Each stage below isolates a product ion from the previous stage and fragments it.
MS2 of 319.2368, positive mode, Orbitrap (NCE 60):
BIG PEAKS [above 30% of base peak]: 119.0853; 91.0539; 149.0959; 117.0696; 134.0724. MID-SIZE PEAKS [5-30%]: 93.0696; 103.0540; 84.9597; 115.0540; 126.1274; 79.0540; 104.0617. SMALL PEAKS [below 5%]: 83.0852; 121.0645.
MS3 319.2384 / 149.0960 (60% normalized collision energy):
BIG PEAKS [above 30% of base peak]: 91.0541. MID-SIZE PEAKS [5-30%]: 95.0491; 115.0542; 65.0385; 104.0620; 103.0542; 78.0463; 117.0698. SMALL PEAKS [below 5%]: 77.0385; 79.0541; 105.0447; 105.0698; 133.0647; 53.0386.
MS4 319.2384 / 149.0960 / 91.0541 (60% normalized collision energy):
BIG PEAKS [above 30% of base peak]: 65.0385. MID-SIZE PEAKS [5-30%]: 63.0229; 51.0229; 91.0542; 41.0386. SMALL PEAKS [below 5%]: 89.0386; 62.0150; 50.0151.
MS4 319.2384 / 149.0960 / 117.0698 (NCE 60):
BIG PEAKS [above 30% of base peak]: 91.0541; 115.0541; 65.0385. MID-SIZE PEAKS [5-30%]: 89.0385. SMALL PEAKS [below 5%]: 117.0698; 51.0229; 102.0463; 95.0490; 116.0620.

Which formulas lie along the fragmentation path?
C19H31N2O2+, minus C9H18N2O gives C10H13O+, minus C3H6O gives C7H7+
C19H31N2O2+, minus C9H18N2O gives C10H13O+, minus CH4O gives C9H9+
ADDUCT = [M+H]+
FORMULA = C19H30N2O2
SMILES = COc1ccc(C)cc1C(C)NC(=O)C(N)CC1CCCCC1
